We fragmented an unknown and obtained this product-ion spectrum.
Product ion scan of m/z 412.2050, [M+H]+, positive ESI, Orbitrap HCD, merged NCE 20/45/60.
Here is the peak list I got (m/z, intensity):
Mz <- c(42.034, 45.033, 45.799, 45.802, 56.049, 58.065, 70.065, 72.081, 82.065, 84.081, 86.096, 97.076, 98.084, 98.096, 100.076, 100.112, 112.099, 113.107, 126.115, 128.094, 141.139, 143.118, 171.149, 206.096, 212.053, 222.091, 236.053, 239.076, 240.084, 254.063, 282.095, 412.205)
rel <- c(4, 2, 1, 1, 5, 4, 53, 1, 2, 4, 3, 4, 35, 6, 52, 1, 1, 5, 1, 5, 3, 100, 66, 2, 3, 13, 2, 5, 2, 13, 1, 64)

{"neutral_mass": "411.1980", "precursor_ion": "C23H30N3O2S+", "fragments": "254.063 C15H12NOS+; 222.091 C15H12NO+; 171.149 C9H19N2O+; 143.118 C7H15N2O+; 100.076 C5H10NO+; 98.096 C6H12N+; 98.084 C5H10N2+; 70.065 C4H8N+", "formula": "C23H29N3O2S", "rdbe": "11", "class": "Organoheterocyclic compounds > Benzothiazines > Phenothiazines", "groups": "ketone, alcohol, tertiary amine, aniline nitrogen, benzene ring, piperazine", "smiles": "CC(=O)c1ccc2c(c1)N(CCCN1CCN(CCO)CC1)c1ccccc1S2", "name": "Acetophenazine"}
